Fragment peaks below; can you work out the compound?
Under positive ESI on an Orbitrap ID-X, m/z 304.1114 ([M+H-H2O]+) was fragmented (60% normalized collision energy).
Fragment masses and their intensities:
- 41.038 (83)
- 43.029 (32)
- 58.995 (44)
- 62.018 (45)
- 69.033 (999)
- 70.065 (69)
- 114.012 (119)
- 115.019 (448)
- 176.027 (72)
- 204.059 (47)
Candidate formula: C15H19N3O3S. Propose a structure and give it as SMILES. c1cc(C)c(OCC(=O)NNC(=S)NC(=O)C2CC2)c(C)c1.
